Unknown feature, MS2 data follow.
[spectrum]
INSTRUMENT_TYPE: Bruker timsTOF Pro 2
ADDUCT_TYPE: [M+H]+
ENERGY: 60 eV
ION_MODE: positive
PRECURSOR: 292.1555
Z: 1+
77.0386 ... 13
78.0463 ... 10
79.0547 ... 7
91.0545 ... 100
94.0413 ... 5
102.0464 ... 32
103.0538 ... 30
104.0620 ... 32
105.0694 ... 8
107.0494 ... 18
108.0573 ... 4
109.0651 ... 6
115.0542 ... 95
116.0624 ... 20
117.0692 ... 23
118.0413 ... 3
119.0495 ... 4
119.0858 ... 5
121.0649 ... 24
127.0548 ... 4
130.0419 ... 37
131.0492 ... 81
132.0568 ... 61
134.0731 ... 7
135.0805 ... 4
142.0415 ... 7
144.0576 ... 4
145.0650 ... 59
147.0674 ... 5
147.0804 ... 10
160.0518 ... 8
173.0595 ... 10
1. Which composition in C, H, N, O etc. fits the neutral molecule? C16H21NO4
2. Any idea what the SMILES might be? CCCCN1C(=O)CC(C(=O)O)C1c1ccc(OC)cc1
3. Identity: 1-butyl-2-(4-methoxyphenyl)-5-oxopyrrolidine-3-carboxylic acid
